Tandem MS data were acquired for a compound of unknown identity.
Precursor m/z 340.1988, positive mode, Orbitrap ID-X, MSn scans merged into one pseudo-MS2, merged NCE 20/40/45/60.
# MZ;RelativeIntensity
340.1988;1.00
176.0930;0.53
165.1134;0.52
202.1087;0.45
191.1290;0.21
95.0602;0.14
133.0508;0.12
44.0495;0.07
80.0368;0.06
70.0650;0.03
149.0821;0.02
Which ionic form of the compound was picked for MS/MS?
[M+H]+
Elemental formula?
C16H21N9
Key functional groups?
piperazine; pyrazole; pyrimidine
Compound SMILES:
n1cc2c(N3CCN(c4cc(N(C)C)ncn4)CC3)ncnc2n1C
